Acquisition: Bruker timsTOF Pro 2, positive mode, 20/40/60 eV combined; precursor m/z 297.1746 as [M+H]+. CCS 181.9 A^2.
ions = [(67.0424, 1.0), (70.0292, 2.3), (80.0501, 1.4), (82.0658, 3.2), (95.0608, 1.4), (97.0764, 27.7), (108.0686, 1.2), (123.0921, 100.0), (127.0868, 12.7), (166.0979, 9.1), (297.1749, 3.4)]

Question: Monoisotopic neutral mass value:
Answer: 296.1671
Question: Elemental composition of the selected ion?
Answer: C14H25N4OS+
Question: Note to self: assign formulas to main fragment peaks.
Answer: 166.0979 C8H12N3O+, 127.0868 C6H11N2O+, 123.0921 C7H11N2+, 97.0764 C5H9N2+, 82.0658 C5H8N+
Question: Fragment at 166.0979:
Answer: C8H12N3O+
Question: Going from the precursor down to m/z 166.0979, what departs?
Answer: C6H13NS
Question: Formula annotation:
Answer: C14H24N4OS
Question: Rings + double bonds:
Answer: 5
Question: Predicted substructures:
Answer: urea; thioether; pyrazole
Question: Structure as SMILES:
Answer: CSC1CCC(NC(=O)NC(C)c2cn(C)nc2C)C1
